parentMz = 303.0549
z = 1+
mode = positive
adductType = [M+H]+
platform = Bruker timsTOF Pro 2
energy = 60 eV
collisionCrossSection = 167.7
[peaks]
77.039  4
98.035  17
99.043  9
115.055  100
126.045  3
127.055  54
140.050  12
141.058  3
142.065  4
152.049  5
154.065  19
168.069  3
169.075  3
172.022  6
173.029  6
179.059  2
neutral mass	302.0474
precursor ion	C13H11N4O3S+
fragments	173.029 C10H7NS+; 154.065 C11H8N+; 140.050 C10H6N+; 127.055 C10H7+; 98.035 C3H4N3O+
formula	C13H10N4O3S
rdbe	11
smiles	O=c1nc(CN2c3cccc4cccc(c34)S2(=O)=O)[nH][nH]1
